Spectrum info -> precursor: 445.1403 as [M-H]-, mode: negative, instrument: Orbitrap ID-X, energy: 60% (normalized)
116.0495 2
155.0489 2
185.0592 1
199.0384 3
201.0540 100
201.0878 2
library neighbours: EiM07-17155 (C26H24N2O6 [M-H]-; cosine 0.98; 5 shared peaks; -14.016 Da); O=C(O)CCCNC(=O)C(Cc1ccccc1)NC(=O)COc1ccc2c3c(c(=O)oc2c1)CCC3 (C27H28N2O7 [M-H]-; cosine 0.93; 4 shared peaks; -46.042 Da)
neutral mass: 446.1478
candidate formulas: C25H22N2O6 (-0.5 ppm), C13H22F4N8O3S (+0.9 ppm), C10H27Cl2F3N10S (+1.3 ppm), C25H28ClFO2S (-1.5 ppm); 132 CHNOPSFCl formulas within 5 ppm
formula: C25H22N2O6
groups: carboxylic acid, amide, benzene ring, indole
smiles: O=C(COc1ccc2c3c(c(=O)oc2c1)CCC3)NC(Cc1c[nH]c2ccccc12)C(=O)O
